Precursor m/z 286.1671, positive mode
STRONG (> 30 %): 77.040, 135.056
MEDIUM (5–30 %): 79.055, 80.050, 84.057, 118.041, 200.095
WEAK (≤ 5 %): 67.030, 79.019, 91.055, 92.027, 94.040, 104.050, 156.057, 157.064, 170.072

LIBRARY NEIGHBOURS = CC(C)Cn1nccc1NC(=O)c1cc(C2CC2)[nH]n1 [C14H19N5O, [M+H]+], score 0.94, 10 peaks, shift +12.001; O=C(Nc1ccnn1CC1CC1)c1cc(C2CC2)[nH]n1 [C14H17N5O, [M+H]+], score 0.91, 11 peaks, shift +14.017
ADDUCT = [M+H]+
FORMULA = C15H19N5O
FRAGMENTS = 200.095 C10H10N5+; 135.056 C7H7N2O+; 118.041 C6H4N3+; 84.057 C3H6N3+
SMILES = O=C(Nc1ccnn1C1CCCC1)c1cc(C2CC2)[nH]n1
INSTRUMENT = Bruker timsTOF Pro 2
COLLISION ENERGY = 60 eV
CCS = 172.6
